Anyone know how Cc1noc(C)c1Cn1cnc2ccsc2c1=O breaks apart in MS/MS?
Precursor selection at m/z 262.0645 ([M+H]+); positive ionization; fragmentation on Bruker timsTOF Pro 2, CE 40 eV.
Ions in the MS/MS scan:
m/e, Intensity, assignment
153.012, 1000, C6H5N2OS+
126.000, 159, 
110.060, 151, C6H8NO+
135.002, 83, C6H3N2S+
126.020, 75, 
110.007, 67, 
